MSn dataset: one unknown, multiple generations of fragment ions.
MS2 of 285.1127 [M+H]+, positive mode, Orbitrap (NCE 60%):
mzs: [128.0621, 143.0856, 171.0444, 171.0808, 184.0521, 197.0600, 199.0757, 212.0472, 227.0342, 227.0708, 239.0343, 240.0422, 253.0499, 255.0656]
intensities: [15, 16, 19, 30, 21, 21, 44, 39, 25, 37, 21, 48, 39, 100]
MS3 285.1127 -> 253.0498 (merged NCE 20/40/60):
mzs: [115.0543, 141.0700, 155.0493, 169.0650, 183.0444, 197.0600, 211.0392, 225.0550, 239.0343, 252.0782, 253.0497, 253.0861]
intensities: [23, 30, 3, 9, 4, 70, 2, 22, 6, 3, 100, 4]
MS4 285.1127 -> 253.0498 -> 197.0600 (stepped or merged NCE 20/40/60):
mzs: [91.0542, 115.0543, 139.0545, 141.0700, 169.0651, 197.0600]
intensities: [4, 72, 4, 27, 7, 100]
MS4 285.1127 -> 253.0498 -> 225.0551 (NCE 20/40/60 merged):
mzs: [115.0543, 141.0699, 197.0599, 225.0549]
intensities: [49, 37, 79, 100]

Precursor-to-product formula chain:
C17H17O4+ -(C2H8)-> C15H9O4+ -(C2O2)-> C13H9O2+
C17H17O4+ -(C2H8)-> C15H9O4+ -(CO)-> C14H9O3+
FORMULA: C17H16O4
NAME: Benahorin
SMILES: C=CC(C)(C)c1c2ccoc2c(OC)c2oc(=O)ccc12
